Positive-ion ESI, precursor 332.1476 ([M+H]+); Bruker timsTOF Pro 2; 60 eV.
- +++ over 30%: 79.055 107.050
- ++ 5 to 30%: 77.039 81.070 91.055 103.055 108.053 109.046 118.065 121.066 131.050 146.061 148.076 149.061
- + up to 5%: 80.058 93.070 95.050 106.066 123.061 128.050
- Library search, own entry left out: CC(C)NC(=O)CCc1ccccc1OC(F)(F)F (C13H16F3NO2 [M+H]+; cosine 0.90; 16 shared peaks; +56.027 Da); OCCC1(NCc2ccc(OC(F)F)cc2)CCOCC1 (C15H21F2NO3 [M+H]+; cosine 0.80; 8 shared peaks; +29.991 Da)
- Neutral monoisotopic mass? 331.1395
- Formulas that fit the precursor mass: C11H26NO8P (+2.2 ppm), C16H20F3NO3 (+2.4 ppm), C10H21F3N5O2P (+5.5 ppm); 49 CHNOPSFCl formulas within 10 ppm
- Formula: C16H20F3NO3
- Name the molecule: N-(4-hydroxycyclohexyl)-3-[2-(trifluoromethoxy)phenyl]propanamide
- What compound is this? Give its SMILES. O=C(CCc1ccccc1OC(F)(F)F)NC1CCC(O)CC1
